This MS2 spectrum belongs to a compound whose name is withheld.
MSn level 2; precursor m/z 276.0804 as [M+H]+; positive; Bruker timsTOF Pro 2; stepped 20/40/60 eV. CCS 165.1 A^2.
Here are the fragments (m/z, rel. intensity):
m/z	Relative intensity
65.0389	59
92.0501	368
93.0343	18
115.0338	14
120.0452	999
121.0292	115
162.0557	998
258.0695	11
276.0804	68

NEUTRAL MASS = 275.0728
PRECURSOR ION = C13H14N3O2S+
FRAGMENTS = 162.0557 C9H8NO2+, 120.0452 C7H6NO+, 92.0501 C6H6N+
FORMULA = C13H13N3O2S
RDBE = 9
SMILES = CC(=O)Nc1ccc(C(=O)Nc2ncc(C)s2)cc1
